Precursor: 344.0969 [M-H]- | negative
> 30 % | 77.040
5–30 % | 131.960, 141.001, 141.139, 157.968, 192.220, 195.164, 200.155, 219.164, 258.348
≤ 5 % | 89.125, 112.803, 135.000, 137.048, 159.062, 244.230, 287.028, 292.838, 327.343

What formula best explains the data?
C18H19NO4S
Deduced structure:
O=C(O)C1(c2ccccc2)CCN(S(=O)(=O)c2ccccc2)CC1
Which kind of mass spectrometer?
Bruker timsTOF Pro 2
Energy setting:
60 eV
Collision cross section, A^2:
187.7
